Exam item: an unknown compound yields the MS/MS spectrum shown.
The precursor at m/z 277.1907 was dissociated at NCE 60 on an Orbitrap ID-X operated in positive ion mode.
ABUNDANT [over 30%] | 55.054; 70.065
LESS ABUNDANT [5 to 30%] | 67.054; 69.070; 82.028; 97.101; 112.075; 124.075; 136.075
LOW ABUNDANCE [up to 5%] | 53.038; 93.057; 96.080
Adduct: [M+H]+
Precursor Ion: C16H25N2O2+
Diagnostic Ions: 70.065 = pyrrolinium (proline/pyrrolidine immonium)
Formula: C16H24N2O2
Rdbe: 6
Groups: amide; pyrrolidine
Smiles: C1CCCCCC1C(=O)N1CCCC1c1cc(C)no1
